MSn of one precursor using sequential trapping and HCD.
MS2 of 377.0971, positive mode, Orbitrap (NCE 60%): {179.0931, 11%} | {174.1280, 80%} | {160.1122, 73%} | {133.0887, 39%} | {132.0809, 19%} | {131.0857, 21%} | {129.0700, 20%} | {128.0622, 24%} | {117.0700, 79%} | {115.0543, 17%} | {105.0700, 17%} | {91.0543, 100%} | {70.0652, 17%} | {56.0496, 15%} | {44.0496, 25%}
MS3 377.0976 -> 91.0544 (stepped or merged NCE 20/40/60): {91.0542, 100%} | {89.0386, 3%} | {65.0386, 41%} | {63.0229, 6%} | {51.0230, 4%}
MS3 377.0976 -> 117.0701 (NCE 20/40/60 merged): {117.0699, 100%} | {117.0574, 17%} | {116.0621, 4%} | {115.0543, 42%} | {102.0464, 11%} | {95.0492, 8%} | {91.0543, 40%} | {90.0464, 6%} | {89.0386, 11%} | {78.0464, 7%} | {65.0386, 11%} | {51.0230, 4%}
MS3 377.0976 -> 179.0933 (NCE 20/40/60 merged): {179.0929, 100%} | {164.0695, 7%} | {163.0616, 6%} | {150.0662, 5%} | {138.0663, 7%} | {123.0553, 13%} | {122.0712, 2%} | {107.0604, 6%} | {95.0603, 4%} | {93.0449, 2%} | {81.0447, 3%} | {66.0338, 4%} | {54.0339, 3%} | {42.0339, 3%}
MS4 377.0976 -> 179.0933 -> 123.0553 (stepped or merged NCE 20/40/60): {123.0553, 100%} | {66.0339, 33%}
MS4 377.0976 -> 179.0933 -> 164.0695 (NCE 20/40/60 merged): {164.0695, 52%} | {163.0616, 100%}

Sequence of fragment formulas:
C17H22BrN4O+ -(C10H15BrN4O)-> C7H7+
C17H22BrN4O+ -(C8H13BrN4O)-> C9H9+
C17H22BrN4O+ -(C9H11Br)-> C8H11N4O+ -(C2H4N2)-> C6H7N2O+
C17H22BrN4O+ -(C9H11Br)-> C8H11N4O+ -(CH3)-> C7H8N4O+
1. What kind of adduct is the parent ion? [M+H]+
2. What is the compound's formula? C17H21BrN4O
3. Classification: Phenylpiperidines
4. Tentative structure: CN1CC(Nc2cnn(C)c(=O)c2Br)CC(c2ccccc2)C1
